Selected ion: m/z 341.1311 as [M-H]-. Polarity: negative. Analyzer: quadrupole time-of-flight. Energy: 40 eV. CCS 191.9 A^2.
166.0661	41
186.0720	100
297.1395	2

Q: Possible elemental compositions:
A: C19H19FN2O3 (+1.2 ppm), C16H23ClF4O (+3.0 ppm), C13H21F3N2O5 (-5.5 ppm), C17H16F2N6 (-6.1 ppm), C16H23FN2O3S (-8.7 ppm); 63 CHNOPSFCl formulas within 10 ppm
Q: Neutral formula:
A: C19H19FN2O3
Q: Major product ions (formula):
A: 186.0720 C12H9FN-; 166.0661 C12H8N-
Q: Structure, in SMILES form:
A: c12ccc(F)cc1c(C(=O)N1CCCC(C(=O)O)C1)cc(C1CC1)n2
Q: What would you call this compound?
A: 1-(2-cyclopropyl-6-fluoroquinoline-4-carbonyl)piperidine-3-carboxylic acid
